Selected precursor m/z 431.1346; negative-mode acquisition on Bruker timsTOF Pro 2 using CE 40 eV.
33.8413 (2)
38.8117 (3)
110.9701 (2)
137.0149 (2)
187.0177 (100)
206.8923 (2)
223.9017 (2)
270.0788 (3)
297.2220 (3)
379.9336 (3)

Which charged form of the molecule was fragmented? [M-H]-. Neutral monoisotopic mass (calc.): 432.1432. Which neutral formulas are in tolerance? C22H23F2N2O3P (+1.0 ppm), C14H28N2O11S (+1.1 ppm), C21H22F2N4O2S (-3.0 ppm); 223 CHNOPSFCl formulas within 10 ppm. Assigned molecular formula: C21H22F2N4O2S. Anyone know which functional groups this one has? amide, benzene ring, piperidine, thiophene, pyrazole. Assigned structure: Cc1ccc(C(=O)N2CCC(NC(=O)c3cc4c(C(F)F)nn(C)c4s3)CC2)cc1.
